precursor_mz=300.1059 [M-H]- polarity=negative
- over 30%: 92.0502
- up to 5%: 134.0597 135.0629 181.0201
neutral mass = 301.1136
formula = C17H19NO2S
precursor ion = C17H18NO2S-
fragments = 92.0502 C6H6N-
smiles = Cc1ccc(C)c(CS(=O)CC(=O)Nc2ccccc2)c1
instrument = Bruker timsTOF Pro 2
collision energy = 40 eV
ccs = 183.1
